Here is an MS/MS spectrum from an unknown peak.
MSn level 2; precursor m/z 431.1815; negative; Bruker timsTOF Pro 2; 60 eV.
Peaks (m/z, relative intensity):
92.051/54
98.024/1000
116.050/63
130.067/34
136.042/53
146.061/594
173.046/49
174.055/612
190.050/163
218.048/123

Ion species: [M+HCOO]-. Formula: C21H26N2O5. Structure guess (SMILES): CC(OC(=O)c1cccc(N2C(=O)CCC2=O)c1)C(=O)NCC1CCCCC1.
